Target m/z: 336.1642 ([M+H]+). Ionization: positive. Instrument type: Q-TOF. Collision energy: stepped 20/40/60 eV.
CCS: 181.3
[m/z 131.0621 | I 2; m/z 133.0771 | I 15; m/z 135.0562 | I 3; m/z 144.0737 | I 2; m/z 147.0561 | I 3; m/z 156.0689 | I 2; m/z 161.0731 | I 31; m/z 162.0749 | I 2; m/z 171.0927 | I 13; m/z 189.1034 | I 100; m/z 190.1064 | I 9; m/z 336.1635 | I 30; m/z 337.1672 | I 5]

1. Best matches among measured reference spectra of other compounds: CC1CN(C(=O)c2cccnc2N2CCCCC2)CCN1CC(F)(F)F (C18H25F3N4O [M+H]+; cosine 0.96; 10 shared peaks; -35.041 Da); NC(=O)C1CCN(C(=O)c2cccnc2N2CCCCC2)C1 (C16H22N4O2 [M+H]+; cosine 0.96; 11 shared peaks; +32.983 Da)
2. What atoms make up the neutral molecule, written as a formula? C16H19F2N5O
3. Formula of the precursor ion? C16H20F2N5O+
4. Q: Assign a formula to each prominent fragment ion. 189.1034 C11H13N2O+, 147.0561 C8H7N2O+
5. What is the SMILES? c1cnc(N2CCCCC2)c(C(=O)Nc2cnn(CC(F)F)c2)c1
